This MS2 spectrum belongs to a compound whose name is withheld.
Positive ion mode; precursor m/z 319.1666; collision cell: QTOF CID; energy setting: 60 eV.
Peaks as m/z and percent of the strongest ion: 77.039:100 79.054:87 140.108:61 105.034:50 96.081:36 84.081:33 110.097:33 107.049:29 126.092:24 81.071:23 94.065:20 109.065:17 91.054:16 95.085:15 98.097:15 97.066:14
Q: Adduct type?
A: [M+H]+
Q: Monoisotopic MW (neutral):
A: 318.1580
Q: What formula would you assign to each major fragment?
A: 140.108 C8H14NO+; 105.034 C7H5O+; 96.081 C6H10N+; 79.054 C6H7+; 77.039 C6H5+
Q: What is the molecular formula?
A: C17H22N2O4
Q: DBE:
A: 8
Q: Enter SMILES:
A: C1CC2(CCCN(C(=O)COc3cccc(C(N)=O)c3)C2)CO1
Q: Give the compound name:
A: 3-(2-{2-oxa-7-azaspiro[4.5]decan-7-yl}-2-oxoethoxy)benzamide
